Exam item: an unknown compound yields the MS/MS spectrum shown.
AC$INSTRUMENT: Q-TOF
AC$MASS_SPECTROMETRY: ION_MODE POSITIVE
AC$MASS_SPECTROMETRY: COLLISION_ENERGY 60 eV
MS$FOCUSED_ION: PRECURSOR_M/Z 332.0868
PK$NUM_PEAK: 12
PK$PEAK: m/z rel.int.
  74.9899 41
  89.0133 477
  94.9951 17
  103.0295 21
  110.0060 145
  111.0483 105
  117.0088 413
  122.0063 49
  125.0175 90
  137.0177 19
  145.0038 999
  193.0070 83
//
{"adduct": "[M+H]+", "formula": "C16H14FN3O2S", "name": "5-cyano-N-ethyl-N-(4-fluorophenyl)-6-(methylsulfanyl)-2-oxo-1,2-dihydropyridine-3-carboxamide", "smiles": "S(C)c1[nH]c(=O)c(C(=O)N(CC)c2ccc(F)cc2)cc1C#N"}
